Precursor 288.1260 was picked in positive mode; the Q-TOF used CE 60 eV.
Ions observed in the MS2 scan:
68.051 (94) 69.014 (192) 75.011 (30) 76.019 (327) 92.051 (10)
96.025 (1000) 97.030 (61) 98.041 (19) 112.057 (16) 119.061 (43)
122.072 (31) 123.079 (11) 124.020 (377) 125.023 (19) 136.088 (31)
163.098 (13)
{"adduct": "[M+H]+", "precursor_ion": "C14H15FN5O+", "formula": "C14H14FN5O", "groups": "amide, pyridine, aryl fluoride", "smiles": "O=C(c1ccncc1F)N1CCn2c(nnc2C2CC2)C1"}
